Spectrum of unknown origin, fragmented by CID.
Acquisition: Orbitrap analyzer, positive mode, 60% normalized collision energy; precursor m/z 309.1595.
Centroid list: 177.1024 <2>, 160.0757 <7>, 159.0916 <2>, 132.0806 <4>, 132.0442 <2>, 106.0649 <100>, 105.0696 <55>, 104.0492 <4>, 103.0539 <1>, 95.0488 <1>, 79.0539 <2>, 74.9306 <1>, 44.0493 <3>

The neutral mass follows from [M+H]+ as 309.1595 - 1.0073 = 308.1522 Da.
Elemental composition C19H20N2O2 (-0.8 ppm, RDBE 11), picked from 14 formulas within 5 ppm.
With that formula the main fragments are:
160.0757 C10H10NO+, loss of C9H11NO
132.0806 C9H10N+, loss of C10H11NO2
106.0649 C7H8N+, loss of C12H13NO2
105.0696 C8H9+, loss of C11H12N2O2
104.0492 C7H6N+, loss of C12H15NO2
44.0493 C2H6N+, loss of C17H15NO2
Substructure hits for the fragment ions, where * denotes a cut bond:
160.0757 *C1CCN(c2ccccc2)C1=O
106.0649 *CN(*)c1ccccc1
105.0696 *Cc1ccccc1C
104.0492 *CN(*)c1ccccc1
Output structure Cc1ccccc1CC(=O)NC1CCN(c2ccccc2)C1=O, formula C19H20N2O2.
